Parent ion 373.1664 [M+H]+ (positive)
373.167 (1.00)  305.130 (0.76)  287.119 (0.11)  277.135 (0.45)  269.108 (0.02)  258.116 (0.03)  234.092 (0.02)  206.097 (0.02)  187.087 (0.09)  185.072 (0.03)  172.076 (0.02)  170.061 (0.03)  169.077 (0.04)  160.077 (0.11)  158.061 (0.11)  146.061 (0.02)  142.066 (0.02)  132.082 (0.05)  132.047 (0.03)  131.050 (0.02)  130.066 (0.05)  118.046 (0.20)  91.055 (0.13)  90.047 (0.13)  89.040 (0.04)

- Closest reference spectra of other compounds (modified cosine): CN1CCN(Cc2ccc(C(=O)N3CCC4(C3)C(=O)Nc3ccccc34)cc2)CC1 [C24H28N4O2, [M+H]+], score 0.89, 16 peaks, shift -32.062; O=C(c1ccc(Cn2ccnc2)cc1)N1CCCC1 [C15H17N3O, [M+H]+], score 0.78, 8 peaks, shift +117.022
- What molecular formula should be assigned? C22H20N4O2
- Key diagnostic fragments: 91.055 = benzyl/tropylium
- Functional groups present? amide; lactam; benzene ring; pyrrolidine; imidazole
- Compound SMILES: n1ccn(Cc2ccc(C(=O)N3CCC4(C3)C(=O)Nc3ccccc34)cc2)c1
- Instrument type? Bruker timsTOF Pro 2
- Energy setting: 20/40/60 eV combined
- Collision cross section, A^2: 203.8
